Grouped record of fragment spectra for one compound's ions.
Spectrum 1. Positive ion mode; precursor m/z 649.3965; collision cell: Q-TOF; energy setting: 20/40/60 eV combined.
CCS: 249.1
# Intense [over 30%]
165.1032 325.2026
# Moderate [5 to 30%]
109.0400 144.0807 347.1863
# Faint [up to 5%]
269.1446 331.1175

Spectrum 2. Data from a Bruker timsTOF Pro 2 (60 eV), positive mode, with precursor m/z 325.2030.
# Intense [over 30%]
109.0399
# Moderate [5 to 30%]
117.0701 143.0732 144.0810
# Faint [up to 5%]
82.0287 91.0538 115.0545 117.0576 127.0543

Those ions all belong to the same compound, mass 324.1946 from 649.3965 as [2M+H]+; 324.1957 from 325.2030 as [M+H]+.
formula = C19H24N4O
fragments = from the [2M+H]+ precursor, 325.2026 C19H25N4O+; 165.1032 C9H13N2O+; 144.0807 C10H10N+; 109.0400 C5H5N2O+
smiles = CCC(C)n1ncc(C(=O)NCCc2c[nH]c3ccccc23)c1C
